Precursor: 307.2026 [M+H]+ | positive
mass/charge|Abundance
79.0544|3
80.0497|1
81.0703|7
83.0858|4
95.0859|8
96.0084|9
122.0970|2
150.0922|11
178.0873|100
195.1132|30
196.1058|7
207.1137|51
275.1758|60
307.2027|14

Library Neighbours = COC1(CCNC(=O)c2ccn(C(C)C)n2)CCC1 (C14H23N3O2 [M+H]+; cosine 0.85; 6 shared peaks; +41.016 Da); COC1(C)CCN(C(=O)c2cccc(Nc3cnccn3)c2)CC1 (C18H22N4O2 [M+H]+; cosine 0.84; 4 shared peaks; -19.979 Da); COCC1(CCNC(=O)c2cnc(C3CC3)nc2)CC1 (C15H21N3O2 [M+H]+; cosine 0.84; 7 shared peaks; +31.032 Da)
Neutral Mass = 306.1943
Candidate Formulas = C16H31ClO3 (-2.8 ppm), C17H26N2O3 (+3.2 ppm), C10H23FN8O2 (+8.2 ppm); 15 CHNOPSFCl formulas within 10 ppm
Formula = C17H26N2O3
Fragments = 275.1758 C16H23N2O2+, 207.1137 C11H15N2O2+, 195.1132 C10H15N2O2+, 178.0873 C10H12NO2+, 150.0922 C9H12NO+, 96.0084 C4H2NO2+, 95.0859 C7H11+, 81.0703 C6H9+
Smiles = COC1(C)CCN(C(=O)c2coc(C3CCCCC3)n2)CC1
Instrument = Bruker timsTOF Pro 2
Collision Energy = 20/40/60 eV combined
Ccs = 179.0
